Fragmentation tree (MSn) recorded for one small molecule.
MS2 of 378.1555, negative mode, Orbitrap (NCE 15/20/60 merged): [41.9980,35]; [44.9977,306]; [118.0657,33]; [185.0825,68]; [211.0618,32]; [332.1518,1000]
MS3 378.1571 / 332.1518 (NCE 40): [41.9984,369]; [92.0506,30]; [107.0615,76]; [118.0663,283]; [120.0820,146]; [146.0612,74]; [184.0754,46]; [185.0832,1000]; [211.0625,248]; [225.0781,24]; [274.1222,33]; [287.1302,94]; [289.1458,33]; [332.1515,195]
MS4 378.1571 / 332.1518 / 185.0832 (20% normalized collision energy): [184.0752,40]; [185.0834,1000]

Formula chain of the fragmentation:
C20H20N5O3-, minus CH2O2 gives C19H18N5O-, minus C9H9NO gives C10H9N4-
adduct	[M+HCOO]-
formula	C19H19N5O
smiles	Cc1cncc(CCC(=O)Nc2ccc(Nc3ncccn3)cc2)c1
